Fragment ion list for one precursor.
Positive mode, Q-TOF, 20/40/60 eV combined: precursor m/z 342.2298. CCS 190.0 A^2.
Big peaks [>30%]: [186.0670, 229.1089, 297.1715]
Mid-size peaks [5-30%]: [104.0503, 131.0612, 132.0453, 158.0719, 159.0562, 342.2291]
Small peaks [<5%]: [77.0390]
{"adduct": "[M+H]+", "neutral_losses": "C2H7N (dimethylamine or ethylamine) to 297.1715", "formula": "C19H27N5O", "groups": "amide, tertiary amine, benzene ring", "smiles": "Cc1cc(-n2cncn2)ccc1C(=O)N(CCN(C)C)C1CCCC1"}
